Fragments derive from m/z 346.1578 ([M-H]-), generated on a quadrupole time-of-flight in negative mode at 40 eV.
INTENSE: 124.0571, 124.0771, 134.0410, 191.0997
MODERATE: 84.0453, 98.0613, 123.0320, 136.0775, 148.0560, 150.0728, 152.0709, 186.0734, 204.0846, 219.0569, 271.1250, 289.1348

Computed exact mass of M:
347.1645
Deduce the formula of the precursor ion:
C18H21FN3O3-
Which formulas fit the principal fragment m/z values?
191.0997 C11H12FN2-, 124.0771 C7H10NO-, 124.0571 C7H7FN-
Predicted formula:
C18H22FN3O3
Functional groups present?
amide, lactam, benzene ring, aryl fluoride
Resolved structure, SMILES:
CNC(=O)C1(C(=O)NC2CCCN(c3ccc(F)cc3C)C2=O)CC1
